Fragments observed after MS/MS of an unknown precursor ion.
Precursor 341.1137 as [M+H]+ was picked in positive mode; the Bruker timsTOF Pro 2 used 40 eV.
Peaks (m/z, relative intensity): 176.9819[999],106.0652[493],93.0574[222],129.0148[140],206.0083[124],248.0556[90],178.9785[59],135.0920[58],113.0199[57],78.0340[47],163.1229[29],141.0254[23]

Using [M+H]+, the arithmetic 341.1137 - 1.0073 gives 340.1064 Da for M.
88 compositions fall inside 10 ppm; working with C16H18F2N2O2S (+2.1 ppm; RDBE 8).
Diagnostic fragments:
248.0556 C10H12F2NO2S+, loss of C6H7N
206.0083 C7H6F2NO2S+, loss of C9H13N
176.9819 C6H3F2O2S+, loss of C10H16N2
135.0920 C8H11N2+, loss of C8H8F2O2S
113.0199 C6H3F2+, loss of C10H16N2O2S
106.0652 C7H8N+, loss of C9H11F2NO2S
93.0574 C6H7N+, loss of C10H12F2NO2S
Product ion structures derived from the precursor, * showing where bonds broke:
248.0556 *CN(CCC)S(=O)(=O)c1ccc(F)cc1F
176.9819 *S(=O)(=O)c1ccc(F)cc1F
135.0920 *CN(*)CCc1ccccn1
113.0199 *c1ccc(F)cc1F
All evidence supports C16H18F2N2O2S with the connectivity CCCN(CCc1ccccn1)S(=O)(=O)c1ccc(F)cc1F.
